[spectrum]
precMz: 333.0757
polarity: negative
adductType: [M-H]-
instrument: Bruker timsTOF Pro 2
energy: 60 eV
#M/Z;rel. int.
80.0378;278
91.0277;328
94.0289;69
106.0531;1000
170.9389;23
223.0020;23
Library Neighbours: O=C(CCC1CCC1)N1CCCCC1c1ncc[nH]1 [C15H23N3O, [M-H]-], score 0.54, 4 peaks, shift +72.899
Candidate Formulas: C15H15ClN4O3 (-0.9 ppm), C12H15F5O5 (-3.0 ppm), C14H19ClO7 (+3.1 ppm), C8H21Cl2N6O2P (-3.3 ppm); 96 CHNOPSFCl formulas within 10 ppm
Formula: C15H15ClN4O3
Fragments: 80.0378 C4H4N2-
Smiles: O=C(O)c1cn[nH]c1C1CCCCN1C(=O)c1ccc(Cl)cn1
